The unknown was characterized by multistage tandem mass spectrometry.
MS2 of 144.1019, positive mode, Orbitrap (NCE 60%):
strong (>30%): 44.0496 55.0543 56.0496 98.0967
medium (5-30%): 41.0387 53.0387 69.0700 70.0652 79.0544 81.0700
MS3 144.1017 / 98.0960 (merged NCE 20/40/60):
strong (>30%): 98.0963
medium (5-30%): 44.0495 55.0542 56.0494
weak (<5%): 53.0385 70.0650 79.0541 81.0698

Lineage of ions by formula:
C7H14NO2+, minus CH2O2 gives C6H12N+
How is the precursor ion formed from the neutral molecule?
[M+H]+
Elemental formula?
C7H13NO2
Annotation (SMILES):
O=C(O)C1CCCCCN1
What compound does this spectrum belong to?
azepane-2-carboxylic acid
